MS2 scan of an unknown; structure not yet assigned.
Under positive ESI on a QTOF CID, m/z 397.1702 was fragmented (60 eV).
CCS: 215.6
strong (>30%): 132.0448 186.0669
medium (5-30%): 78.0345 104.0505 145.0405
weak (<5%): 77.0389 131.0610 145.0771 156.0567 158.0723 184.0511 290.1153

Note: [M+H]+ assumed; M = 397.1702 - 1.0073 = 396.1629 Da.
Taking C21H24N4O2S from the 120 candidates at 10 ppm (+2.3 ppm error, RDBE 12).
The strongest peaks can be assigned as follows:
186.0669 C10H8N3O+, loss of C11H17NOS
184.0511 C10H6N3O+, loss of C11H19NOS
132.0448 C8H6NO+, loss of C13H19N3OS
104.0505 C7H6N+, loss of C14H19N3O2S
78.0345 C5H4N+, loss of C16H21N3O2S
Annotated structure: 5-methyl-N-{3-[(2-methylpropane-2-sulfinyl)methyl]phenyl}-1-(pyridin-2-yl)-1H-pyrazole-4-carboxamide (C21H24N4O2S), Cc1c(C(=O)Nc2cccc(CS(=O)C(C)(C)C)c2)cnn1-c1ccccn1
